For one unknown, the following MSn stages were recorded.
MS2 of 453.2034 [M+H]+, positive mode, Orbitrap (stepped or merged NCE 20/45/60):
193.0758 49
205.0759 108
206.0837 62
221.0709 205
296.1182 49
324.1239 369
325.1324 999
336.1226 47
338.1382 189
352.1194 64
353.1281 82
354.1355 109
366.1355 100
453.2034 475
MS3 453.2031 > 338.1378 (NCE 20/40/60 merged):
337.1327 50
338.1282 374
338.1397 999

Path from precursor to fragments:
C26H25N6O2+ -(C5H9NO2)-> C21H16N5+
Predicted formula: C26H24N6O2. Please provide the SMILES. CC(C)NC(=O)COc1cccc(-c2nc(Nc3ccc4[nH]ncc4c3)c3ccccc3n2)c1.
